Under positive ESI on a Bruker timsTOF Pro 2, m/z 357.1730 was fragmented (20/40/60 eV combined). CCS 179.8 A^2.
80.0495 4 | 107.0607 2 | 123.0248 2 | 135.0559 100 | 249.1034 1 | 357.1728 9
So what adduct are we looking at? [M+H]+. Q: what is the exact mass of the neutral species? 356.1649. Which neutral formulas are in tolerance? C12H21FN10S (+0.5 ppm), C13H29ClN4O3S (+2.3 ppm), C19H21FN4O2 (+2.4 ppm), C18H25FO6 (+6.2 ppm), C15H30Cl2N2O3 (+6.7 ppm); 62 CHNOPSFCl formulas within 10 ppm. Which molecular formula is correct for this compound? C19H21FN4O2. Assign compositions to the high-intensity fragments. 80.0495 C5H6N+. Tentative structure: O=C(c1ccc(F)cc1)N1CCCN(C(=O)c2cnn3c2CCC3)CC1. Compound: 1-(4-fluorobenzoyl)-4-{4H,5H,6H-pyrrolo[1,2-b]pyrazole-3-carbonyl}-1,4-diazepane.
